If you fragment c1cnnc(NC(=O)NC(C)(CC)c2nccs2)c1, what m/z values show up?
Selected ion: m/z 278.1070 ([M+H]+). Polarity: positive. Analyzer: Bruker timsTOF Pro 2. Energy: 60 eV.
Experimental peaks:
{"masses": [79.0298,96.0560,98.0062,99.0143,122.0353,124.0219,125.0297,140.0534],
 "heights": [0.12,0.11,0.32,0.21,1.00,0.11,0.30,0.29],
 "ann": ["C4H3N2+","C4H6N3+","","","C5H4N3O+","C6H6NS+","C6H7NS+","C7H10NS+"]}
Ion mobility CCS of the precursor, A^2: 157.9
